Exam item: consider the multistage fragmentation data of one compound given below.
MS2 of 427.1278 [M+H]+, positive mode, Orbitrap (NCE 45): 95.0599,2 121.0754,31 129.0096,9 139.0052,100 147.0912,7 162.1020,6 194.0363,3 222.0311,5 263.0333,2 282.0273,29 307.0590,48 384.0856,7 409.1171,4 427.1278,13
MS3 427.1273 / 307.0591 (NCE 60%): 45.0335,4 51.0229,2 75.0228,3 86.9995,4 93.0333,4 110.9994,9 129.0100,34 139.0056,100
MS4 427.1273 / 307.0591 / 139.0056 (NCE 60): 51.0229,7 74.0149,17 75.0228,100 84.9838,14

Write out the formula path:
C20H20ClN6O3+, minus C7H8N2 gives C13H12ClN4O3+
- Proposed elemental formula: C20H19ClN6O3
- Identify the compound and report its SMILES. Cn1c(=O)c(C(=O)N2CCN(c3ccccn3)CC2)nn(-c2ccc(Cl)cc2)c1=O
